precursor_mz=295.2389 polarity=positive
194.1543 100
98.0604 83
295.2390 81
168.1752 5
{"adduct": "[M+H]+", "candidate_formulas": "C10H30N8S (+0.7 ppm), C14H31FN2O3 (-0.8 ppm), C17H30N2O2 (+3.0 ppm), C10H27FN8O (+8.3 ppm), C12H28F2N6 (-9.3 ppm); 6 CHNOPSFCl formulas within 10 ppm", "formula": "C17H30N2O2", "groups": "urea, pyrrolidine", "name": "2-(cyclohexylmethyl)-N-(oxan-4-yl)pyrrolidine-1-carboxamide", "smiles": "N(C(=O)N1CCCC1CC1CCCCC1)C1CCOCC1", "instrument": "Bruker timsTOF Pro 2", "collision_energy": "20 eV", "ccs": "175.7"}
